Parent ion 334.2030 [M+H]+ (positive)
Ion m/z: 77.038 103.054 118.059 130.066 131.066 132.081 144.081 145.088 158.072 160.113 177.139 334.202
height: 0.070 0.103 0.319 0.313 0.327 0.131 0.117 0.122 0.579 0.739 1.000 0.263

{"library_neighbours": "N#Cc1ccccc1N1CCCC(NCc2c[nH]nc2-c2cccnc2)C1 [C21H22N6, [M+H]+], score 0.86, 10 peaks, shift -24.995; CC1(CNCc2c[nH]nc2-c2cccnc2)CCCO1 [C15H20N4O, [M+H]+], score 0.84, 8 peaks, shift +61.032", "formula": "C20H23N5", "diagnostic_ions": "77.038 = phenyl", "name": "[(1-methyl-1,2,3,4-tetrahydroquinolin-3-yl)methyl]({[3-(pyridin-3-yl)-1H-pyrazol-4-yl]methyl})amine", "smiles": "CN1CC(CNCc2c[nH]nc2-c2cccnc2)Cc2ccccc21", "instrument": "Bruker timsTOF Pro 2", "collision_energy": "stepped 20/40/60 eV", "ccs": "176.5"}
